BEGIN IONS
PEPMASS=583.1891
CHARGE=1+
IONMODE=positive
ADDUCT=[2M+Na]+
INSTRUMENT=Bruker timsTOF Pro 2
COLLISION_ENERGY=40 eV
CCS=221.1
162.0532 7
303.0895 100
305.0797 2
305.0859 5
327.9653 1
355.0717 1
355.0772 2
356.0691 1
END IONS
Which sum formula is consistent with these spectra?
C12H16N4O2S
Which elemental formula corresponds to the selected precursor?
C24H32N8NaO4S2+
